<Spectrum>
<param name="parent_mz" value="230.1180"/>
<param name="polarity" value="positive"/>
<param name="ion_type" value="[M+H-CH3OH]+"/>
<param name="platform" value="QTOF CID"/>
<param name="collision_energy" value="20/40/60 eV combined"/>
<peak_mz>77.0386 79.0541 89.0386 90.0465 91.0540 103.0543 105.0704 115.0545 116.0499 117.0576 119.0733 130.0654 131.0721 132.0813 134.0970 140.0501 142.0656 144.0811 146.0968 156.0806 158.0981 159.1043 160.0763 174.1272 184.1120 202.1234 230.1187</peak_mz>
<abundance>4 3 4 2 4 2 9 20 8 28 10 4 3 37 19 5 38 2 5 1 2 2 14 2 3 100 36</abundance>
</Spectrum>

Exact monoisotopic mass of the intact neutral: 261.1365. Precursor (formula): C14H16NO2+. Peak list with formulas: 202.1234 C13H16NO+; 142.0656 C10H8N+; 132.0813 C9H10N+. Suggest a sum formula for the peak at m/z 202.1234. C13H16NO+. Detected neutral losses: CO (carbon monoxide) to 202.1234, C4H8O2 (C4H8O2) to 142.0656. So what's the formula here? C15H19NO3. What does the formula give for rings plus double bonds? 7. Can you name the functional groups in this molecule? ester, amide, methoxy, benzene ring. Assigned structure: COC(=O)CCCC(=O)N1CCc2cc(C)ccc21.
